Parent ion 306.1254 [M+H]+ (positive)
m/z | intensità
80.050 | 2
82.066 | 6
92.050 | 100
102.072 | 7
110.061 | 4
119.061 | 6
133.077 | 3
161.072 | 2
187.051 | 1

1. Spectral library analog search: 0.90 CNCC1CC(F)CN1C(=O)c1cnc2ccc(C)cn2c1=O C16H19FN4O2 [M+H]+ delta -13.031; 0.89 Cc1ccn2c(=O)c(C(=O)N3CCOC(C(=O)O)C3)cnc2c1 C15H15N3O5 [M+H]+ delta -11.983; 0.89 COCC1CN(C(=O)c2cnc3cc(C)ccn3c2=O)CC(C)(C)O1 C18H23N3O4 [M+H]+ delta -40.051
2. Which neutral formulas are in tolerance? C8H16FN9OS (-0.4 ppm), C15H16FN3O3 (+1.8 ppm), C15H16F5N (-7.1 ppm), C12H20FN3O3S (-9.2 ppm); 41 CHNOPSFCl formulas within 10 ppm
3. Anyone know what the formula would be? C15H16FN3O3
4. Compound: 3-[(2S,4S)-4-fluoro-2-(hydroxymethyl)pyrrolidine-1-carbonyl]-8-methyl-4H-pyrido[1,2-a]pyrimidin-4-one
5. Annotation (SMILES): Cc1ccn2c(=O)c(C(=O)N3CC(F)CC3CO)cnc2c1
6. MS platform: Bruker timsTOF Pro 2
7. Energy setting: 60 eV
8. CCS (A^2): 169.8
